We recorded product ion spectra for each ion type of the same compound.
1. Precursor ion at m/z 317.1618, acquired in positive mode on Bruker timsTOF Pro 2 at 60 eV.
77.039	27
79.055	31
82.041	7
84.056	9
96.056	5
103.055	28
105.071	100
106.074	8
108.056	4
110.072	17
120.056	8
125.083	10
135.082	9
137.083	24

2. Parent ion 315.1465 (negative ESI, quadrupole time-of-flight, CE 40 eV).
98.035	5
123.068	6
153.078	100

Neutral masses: 316.1545 from 317.1618 as [M+H]+, 316.1538 from 315.1465 as [M-H]-.
{"formula": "C16H20N4O3", "fragments": "from the [M+H]+ precursor, 137.083 C6H9N4+; 105.071 C8H9+; 103.055 C8H7+; 79.055 C6H7+; 77.039 C6H5+", "smiles": "COc1ccc(C)cc1CC(=O)NC1CCOC1c1ncn[nH]1"}
